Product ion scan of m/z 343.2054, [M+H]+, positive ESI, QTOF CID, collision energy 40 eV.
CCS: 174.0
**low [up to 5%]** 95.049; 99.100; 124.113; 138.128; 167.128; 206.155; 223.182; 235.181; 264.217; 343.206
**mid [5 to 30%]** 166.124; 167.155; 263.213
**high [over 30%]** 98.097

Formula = C17H30N2O3S
Smiles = CCN1CCCC1C1CCCN1C(=O)C1(S(C)(=O)=O)CCCC1
